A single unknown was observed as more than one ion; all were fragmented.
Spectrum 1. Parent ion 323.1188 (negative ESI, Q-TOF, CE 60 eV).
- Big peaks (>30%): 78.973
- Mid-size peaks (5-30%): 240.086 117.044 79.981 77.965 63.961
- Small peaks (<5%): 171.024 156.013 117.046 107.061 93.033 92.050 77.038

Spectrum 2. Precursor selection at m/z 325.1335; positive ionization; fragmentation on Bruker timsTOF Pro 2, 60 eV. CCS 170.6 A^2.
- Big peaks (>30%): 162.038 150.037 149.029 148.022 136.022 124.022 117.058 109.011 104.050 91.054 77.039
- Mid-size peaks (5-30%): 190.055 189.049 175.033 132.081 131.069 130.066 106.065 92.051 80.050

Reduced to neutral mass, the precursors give 324.1261 from 323.1188 as [M-H]-, 324.1262 from 325.1335 as [M+H]+.
{"formula": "C14H20N4O3S", "fragments": "from the [M+H]+ precursor, 162.038 C9H8NS+, 150.037 C8H8NS+, 136.022 C7H6NS+, 117.058 C8H7N+, 77.039 C6H5+", "name": "N-cyclopropyl-4-(2-sulfamoylphenyl)piperazine-1-carboxamide", "smiles": "NS(=O)(=O)c1ccccc1N1CCN(C(=O)NC2CC2)CC1"}
